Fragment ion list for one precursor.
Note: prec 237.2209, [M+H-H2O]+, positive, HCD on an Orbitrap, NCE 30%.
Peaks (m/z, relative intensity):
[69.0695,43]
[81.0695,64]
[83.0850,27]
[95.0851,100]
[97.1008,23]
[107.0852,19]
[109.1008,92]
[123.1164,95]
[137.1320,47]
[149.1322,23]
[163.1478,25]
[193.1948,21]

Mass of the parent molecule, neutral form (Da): 254.2246. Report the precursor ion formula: C16H29O+. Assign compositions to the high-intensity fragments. 123.1164 C9H15+, 109.1008 C8H13+, 95.0851 C7H11+. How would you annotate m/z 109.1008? C8H13+. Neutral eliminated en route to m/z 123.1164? C7H14O. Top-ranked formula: C16H30O2. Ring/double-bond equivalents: 2. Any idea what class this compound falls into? Organooxygen compounds. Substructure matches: alcohol. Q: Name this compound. Ambroxdiol. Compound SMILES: CC1(C)CCCC2(C)C1CCC(C)(O)C2CCO.
